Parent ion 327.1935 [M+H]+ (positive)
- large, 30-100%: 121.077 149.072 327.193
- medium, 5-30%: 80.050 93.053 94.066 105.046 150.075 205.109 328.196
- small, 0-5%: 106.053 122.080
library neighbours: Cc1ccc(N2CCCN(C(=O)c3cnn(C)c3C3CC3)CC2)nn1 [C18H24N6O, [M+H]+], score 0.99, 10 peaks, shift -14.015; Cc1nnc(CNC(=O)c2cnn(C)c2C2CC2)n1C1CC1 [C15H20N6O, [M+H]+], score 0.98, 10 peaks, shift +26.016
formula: C17H22N6O
fragments: 205.109 C10H13N4O+; 149.072 C8H9N2O+; 121.077 C7H9N2+; 105.046 C6H5N2+; 94.066 C6H8N+
smiles: c1(C2CC2)c(C(=O)N2CCCC(c3ccnc(N)n3)C2)cnn1C
instrument: Bruker timsTOF Pro 2
collision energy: stepped 20/40/60 eV
ccs: 174.2
